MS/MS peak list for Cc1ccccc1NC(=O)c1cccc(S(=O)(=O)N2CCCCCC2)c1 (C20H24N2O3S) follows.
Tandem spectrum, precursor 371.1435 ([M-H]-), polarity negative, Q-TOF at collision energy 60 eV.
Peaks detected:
> 30 %: 132.0469 139.9915 162.0552 162.0592 209.0856. 5–30 %: 192.0786. ≤ 5 %: 129.0727 169.0508 179.9933 192.1767.
Ion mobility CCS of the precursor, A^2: 198.7
